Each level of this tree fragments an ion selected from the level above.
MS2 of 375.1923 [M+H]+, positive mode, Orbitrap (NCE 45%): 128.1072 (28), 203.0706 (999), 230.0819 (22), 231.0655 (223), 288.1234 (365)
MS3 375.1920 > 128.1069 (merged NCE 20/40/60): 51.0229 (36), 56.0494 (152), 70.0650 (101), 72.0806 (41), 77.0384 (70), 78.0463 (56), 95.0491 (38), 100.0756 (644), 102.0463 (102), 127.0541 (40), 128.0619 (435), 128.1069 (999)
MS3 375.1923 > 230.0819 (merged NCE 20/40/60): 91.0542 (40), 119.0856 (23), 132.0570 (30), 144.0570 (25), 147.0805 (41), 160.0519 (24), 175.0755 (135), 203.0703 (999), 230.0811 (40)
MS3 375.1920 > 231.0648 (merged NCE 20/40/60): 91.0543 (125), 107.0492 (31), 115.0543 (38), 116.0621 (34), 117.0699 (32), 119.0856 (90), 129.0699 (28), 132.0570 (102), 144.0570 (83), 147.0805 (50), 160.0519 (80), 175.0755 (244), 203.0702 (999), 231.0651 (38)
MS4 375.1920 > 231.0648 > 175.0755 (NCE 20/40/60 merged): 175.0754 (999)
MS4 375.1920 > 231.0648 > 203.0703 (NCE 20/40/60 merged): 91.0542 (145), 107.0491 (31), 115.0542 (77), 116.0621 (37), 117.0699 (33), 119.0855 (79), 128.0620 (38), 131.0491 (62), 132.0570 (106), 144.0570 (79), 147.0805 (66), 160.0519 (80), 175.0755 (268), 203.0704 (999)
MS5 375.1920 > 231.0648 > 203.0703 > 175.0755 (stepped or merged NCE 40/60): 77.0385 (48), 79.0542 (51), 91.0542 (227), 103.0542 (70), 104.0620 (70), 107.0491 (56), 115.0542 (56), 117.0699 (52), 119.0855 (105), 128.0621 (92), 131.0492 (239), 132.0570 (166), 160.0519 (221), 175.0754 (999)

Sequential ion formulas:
C20H27N2O5+ -(C13H13NO4)-> C7H14NO+
C20H27N2O5+ -(C7H15NO2)-> C13H12NO3+
C20H27N2O5+ -(C7H16N2O)-> C13H11O4+ -(C2O2)-> C11H11O2+
C20H27N2O5+ -(C7H16N2O)-> C13H11O4+ -(CO)-> C12H11O3+ -(CO)-> C11H11O2+
Which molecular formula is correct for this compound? C20H26N2O5. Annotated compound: 2-(7-hydroxy-4,8-dimethyl-2-oxo-2H-chromen-3-yl)-N-[3-(4-morpholinyl)propyl]acetamide. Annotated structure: C1CN(CCCNC(=O)Cc2c(C)c3ccc(O)c(C)c3oc2=O)CCO1.
